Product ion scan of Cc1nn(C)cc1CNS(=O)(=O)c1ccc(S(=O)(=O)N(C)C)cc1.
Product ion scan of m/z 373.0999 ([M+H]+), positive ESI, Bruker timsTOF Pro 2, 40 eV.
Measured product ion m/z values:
minor [≤ 5 %] | 107.0610 [C6H7N2+] 123.0799 136.0767 264.0801 [C12H14N3O2S+] 373.0995 [C14H21N4O4S2+]
intermediate [5–30 %] | 110.0720 [C5H8N3+] 122.0717 [C6H8N3+] 124.0877 [C6H10N3+] 184.0436 [C8H10NO2S+] 212.0495 248.0044 [C8H10NO4S2+] 265.0886
dominant [> 30 %] | 97.0770 [C5H9N2+] 109.0769 [C6H9N2+]
CCS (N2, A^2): 172.9
